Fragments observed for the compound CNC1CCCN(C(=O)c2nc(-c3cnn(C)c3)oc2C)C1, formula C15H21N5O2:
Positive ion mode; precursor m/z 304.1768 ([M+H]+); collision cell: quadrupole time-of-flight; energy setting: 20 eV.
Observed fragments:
> 30 % at m/z 84.081 [C5H10N+], 190.062 [C9H8N3O2+], 273.135 [C14H17N4O2+], 304.177 [C15H22N5O2+].
5–30 % at m/z 219.088 [C10H11N4O2+], 221.104 [C10H13N4O2+].
≤ 5 % at m/z 286.167 [C15H20N5O+].
Ion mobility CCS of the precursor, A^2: 246.2
